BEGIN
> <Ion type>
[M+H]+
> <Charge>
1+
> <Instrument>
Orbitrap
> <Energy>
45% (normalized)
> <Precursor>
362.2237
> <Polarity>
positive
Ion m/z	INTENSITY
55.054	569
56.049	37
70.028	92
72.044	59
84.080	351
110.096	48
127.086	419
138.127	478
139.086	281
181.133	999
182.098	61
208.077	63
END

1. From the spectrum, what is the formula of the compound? C20H28FN3O2
2. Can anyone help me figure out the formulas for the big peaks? 181.133 C10H17N2O+, 138.127 C9H16N+, 55.054 C4H7+
3. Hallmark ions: 84.080 = tetrahydropyridinium (piperidine type)
4. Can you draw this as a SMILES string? O=C(NC1CCN(CC2CC2)CC1)N1CCOC(c2cccc(F)c2)C1
